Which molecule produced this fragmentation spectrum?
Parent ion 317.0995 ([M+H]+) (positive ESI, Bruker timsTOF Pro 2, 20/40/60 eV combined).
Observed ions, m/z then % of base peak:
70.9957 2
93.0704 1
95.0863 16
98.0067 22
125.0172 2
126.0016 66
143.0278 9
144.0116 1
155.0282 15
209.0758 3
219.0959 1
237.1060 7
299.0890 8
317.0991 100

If [M+H]+ is correct, the neutral compound is 317.0995 - 1.0073 = 316.0922 Da.
How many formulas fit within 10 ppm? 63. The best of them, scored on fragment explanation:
C11H14F2N6OS +1.4 ppm, 100%
C13H20N2O3S2 +2.2 ppm, 100%
C9H16F3N4O3P +3.2 ppm, 100%
C9H19F2N4O2PS -3.8 ppm, 100%
The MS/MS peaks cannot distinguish C13H20N2O3S2 from C11H14F2N6OS. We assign C13H20N2O3S2 (+2.2 ppm error, RDBE 5).
Main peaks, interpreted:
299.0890 C13H19N2O2S2+, loss of water (H2O)
237.1060 C12H17N2OS+, loss of CH4O2S
209.0758 C10H13N2OS+, loss of C3H8O2S
155.0282 C6H7N2OS+, loss of C7H14O2S
143.0278 C5H7N2OS+, loss of C8H14O2S
126.0016 C5H4NOS+, loss of C8H17NO2S
98.0067 C4H4NS+, loss of C9H17NO3S
95.0863 C7H11+, loss of C6H10N2O3S2
For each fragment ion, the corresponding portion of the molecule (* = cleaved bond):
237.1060 *CCC1CCCCN1C(=O)c1cc(C)sn1
209.0758 *C1CCCCN1C(=O)c1cc(C)sn1
155.0282 *CN(*)C(=O)c1cc(C)sn1
143.0278 *N(*)C(=O)c1cc(C)sn1
Hence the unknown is Cc1cc(C(=O)N2CCCCC2CCS(C)(=O)=O)ns1, corresponding to C13H20N2O3S2.
